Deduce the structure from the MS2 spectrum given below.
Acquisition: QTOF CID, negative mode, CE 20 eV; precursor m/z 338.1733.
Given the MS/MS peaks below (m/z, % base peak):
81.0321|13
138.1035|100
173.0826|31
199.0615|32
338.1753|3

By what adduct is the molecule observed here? [M-H]-. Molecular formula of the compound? C17H21N7O. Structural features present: urea; pyridine; pyrazole. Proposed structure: CCCc1cc(NC(=O)Nc2ccn(Cc3ccncc3)n2)n(C)n1.
